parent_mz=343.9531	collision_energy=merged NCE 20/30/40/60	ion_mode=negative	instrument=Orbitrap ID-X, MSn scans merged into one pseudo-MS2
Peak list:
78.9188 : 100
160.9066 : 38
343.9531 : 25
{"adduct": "[M-H]-", "formula": "C11H12BrN3OS2", "precursor_ion": "C11H11BrN3OS2-", "fragments": "160.9066 C4H2BrS-, 78.9188 Br-", "diagnostic_ions": "78.9188 = bromide", "smiles": "CC(C)(C)c1nnc(NC(=O)c2sccc2Br)s1"}
